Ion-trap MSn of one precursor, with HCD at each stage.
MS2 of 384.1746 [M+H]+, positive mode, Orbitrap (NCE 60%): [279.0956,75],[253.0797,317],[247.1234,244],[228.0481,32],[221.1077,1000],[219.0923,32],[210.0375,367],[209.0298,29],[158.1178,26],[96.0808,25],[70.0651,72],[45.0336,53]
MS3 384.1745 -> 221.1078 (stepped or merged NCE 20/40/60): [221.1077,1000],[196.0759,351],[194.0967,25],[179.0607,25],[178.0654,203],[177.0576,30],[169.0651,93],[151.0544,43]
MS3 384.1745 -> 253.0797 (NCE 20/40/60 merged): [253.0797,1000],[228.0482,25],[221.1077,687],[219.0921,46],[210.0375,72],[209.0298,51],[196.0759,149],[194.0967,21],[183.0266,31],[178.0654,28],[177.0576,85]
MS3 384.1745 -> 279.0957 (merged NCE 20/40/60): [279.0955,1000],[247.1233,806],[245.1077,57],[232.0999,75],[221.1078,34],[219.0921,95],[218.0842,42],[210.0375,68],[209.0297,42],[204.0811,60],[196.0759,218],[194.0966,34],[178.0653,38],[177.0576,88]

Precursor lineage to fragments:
C21H26N3O2S+ -(C6H13NO2S)-> C15H13N2+
C21H26N3O2S+ -(C6H13NO2)-> C15H13N2S+
C21H26N3O2S+ -(C4H11NO2)-> C17H15N2S+
Molecular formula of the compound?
C21H25N3O2S
Structure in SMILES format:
OCCOCCN1CCN(C2=Nc3ccccc3Sc3ccccc32)CC1
Identified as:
quetiapine
